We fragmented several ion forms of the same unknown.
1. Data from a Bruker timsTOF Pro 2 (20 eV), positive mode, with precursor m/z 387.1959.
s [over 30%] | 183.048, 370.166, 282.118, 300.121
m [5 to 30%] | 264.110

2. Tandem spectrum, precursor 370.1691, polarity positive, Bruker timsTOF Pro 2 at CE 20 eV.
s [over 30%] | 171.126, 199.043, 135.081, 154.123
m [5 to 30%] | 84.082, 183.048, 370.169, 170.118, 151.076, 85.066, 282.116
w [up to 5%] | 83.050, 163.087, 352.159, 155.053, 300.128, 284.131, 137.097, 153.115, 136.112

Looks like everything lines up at 369.1621 from 387.1959 as [M+NH4]+; 369.1618 from 370.1691 as [M+H]+ neutral.
Formula	C18H27NO5S
Fragments	from the [M+H]+ precursor, 199.043 C9H11O3S+; 171.126 C9H17NO2+; 154.123 C9H16NO+; 135.081 C9H11O+; 84.082 C5H10N+
Smiles	c1(S(=O)(=O)N2CC(C)(C)OC3(CCOC3)C2)c(C)cc(OC)cc1C
Name	9-(4-methoxy-2,6-dimethylbenzenesulfonyl)-7,7-dimethyl-2,6-dioxa-9-azaspiro[4.5]decane
